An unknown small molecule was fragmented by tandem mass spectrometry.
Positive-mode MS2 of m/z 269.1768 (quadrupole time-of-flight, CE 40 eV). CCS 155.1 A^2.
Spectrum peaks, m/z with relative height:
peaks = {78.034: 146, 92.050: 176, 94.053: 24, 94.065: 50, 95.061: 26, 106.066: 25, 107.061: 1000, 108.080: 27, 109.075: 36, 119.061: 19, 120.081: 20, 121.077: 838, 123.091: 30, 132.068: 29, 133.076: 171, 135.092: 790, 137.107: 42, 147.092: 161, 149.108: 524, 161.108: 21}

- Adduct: [M+H]+
- Determine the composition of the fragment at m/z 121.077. C7H9N2+
- State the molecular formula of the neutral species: C16H20N4
- What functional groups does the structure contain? aniline nitrogen; pyridine
- Substance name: 1-(6-methylpyridin-2-yl)-4-(pyridin-2-yl)-1,4-diazepane
- Tentative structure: Cc1cccc(N2CCCN(c3ccccn3)CC2)n1
